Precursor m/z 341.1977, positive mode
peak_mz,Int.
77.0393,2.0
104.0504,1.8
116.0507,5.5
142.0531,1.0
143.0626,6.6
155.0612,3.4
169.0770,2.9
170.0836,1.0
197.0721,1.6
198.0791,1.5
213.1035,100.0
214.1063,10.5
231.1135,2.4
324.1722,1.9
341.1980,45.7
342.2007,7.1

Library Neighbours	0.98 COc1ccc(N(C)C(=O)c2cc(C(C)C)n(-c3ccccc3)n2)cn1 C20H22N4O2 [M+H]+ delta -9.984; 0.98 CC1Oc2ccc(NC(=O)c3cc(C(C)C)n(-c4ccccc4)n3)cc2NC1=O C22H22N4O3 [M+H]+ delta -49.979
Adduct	[M+H]+
Neutral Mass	340.1899
Formula	C19H24N4O2
Groups	amide, benzene ring, pyrrolidine, pyrazole
Smiles	CC(C)c1cc(C(=O)N2CC(C)C(C(N)=O)C2)nn1-c1ccccc1
Name	(3S,4S)-4-methyl-1-[1-phenyl-5-(propan-2-yl)-1H-pyrazole-3-carbonyl]pyrrolidine-3-carboxamide
Instrument	Bruker timsTOF Pro 2
Collision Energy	20/40/60 eV combined
Ccs	187.8
